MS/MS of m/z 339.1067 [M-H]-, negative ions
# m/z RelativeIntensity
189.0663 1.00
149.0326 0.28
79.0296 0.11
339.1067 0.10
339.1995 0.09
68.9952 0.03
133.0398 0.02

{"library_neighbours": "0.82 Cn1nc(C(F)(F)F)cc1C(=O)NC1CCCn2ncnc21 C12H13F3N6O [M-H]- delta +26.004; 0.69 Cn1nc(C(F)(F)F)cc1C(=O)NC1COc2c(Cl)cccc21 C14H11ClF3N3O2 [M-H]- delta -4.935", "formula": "C15H15F3N4O2", "fragments": "189.0663 C10H9N2O2-, 149.0326 C5H4F3N2-, 79.0296 C4H3N2-", "smiles": "CCC(=O)Nc1ccc(NC(=O)c2cc(C(F)(F)F)nn2C)cc1", "instrument": "Orbitrap ID-X", "collision_energy": "NCE 30%"}
